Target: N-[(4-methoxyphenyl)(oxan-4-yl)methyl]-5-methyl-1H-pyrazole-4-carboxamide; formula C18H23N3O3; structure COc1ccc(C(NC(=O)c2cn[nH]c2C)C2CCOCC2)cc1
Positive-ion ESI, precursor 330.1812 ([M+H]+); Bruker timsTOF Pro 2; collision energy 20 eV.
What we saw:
121.0653 = 93 (C8H9O+)
126.0669 = 44 (C5H8N3O+)
159.0810 = 654 (C11H11O+)
161.0973 = 212 (C11H13O+)
175.1126 = 96 (C12H15O+)
187.1129 = 999 (C13H15O+)
205.1228 = 455 (C13H17O2+)
330.1813 = 278 (C18H24N3O3+)
